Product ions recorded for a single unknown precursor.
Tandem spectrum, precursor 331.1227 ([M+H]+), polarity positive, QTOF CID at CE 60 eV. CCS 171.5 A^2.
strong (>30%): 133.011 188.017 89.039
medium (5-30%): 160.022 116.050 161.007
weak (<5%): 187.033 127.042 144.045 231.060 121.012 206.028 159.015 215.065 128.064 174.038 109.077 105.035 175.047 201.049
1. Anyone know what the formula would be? C16H18N4O2S
2. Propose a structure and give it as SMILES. NC(=O)N1CCCN(C(=O)c2ncsc2-c2ccccc2)CC1
